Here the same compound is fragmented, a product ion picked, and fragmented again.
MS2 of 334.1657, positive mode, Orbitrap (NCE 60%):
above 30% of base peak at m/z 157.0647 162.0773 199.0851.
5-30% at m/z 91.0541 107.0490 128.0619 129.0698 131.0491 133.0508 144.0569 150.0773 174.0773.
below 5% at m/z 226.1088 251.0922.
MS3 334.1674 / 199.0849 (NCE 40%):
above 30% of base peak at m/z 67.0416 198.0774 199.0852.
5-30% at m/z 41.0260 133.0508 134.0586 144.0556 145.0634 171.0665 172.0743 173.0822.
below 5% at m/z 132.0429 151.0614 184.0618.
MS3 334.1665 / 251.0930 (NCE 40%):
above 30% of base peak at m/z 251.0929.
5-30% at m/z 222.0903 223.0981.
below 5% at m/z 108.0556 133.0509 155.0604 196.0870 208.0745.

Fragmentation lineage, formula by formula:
C19H20N5O+, minus C9H11O gives C10H9N5+
C19H20N5O+, minus C5H9N gives C14H11N4O+
adduct	[M+H]+
formula	C19H19N5O
smiles	Cn1ncc2c(N3CCCC4(C=Cc5ccccc5O4)C3)ncnc21
name	1'-{1-methyl-1H-pyrazolo[3,4-d]pyrimidin-4-yl}spiro[chromene-2,3'-piperidine]
